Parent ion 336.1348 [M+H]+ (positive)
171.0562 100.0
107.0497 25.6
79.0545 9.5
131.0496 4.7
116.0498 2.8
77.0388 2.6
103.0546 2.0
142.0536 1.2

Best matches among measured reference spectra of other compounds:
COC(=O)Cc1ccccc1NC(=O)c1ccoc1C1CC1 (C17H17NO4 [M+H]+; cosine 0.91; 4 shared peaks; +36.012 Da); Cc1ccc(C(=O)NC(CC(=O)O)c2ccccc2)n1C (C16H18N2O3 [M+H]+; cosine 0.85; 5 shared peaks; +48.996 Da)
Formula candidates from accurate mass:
C12H22F4NO3P (+0.5 ppm), C19H17N3O3 (+1.6 ppm), C14H17F4N3O2 (+5.5 ppm), C14H26ClN3S2 (+5.5 ppm), C12H14FN9O2 (+6.2 ppm); 58 CHNOPSFCl formulas within 10 ppm
Which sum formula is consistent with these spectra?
C19H17N3O3
Identify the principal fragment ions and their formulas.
171.0562 C10H7N2O+, 131.0496 C9H7O+, 79.0545 C6H7+
Characteristic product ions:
77.0388 = phenyl
Number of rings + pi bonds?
13
Which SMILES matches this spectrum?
O=C(O)CC(NC(=O)c1ccn(-c2ccccc2)n1)c1ccccc1
Instrument:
Bruker timsTOF Pro 2
Energy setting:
40 eV
CCS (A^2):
182.0
